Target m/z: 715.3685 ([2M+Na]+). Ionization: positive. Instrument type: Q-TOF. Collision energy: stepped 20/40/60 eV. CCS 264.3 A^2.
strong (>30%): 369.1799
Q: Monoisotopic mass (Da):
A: 346.1893
Q: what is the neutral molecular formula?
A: C19H26N2O4
